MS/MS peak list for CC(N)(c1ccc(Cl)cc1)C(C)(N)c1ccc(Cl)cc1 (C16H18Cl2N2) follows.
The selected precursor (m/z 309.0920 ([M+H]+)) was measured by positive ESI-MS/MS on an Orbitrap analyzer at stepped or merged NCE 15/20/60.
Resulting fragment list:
125.0149;12% C7H6Cl+ / 130.0648;6% / 145.0883;14% C10H11N+ / 153.0462;7% / 225.0466;6% / 276.0344;5% C15H12Cl2N+ / 277.0423;8% C15H13Cl2N+ / 292.0656;100% C16H16Cl2N+
